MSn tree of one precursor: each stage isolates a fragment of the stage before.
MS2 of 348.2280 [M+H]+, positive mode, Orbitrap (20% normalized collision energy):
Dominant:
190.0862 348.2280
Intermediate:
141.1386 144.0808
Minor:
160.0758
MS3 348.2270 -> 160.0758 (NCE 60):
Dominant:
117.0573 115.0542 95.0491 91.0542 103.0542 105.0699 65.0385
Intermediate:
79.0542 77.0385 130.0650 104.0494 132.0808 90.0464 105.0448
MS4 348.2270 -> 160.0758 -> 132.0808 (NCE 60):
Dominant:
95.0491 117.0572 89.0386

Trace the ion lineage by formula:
C19H30N3O3+ -(C9H20N2O2)-> C10H10NO+ -(CO)-> C9H10N+
- Based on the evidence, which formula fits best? C19H29N3O3
- Putative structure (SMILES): CC(C)(O)CN1CCN(C(=O)c2ccccc2N2CCOCC2)CC1
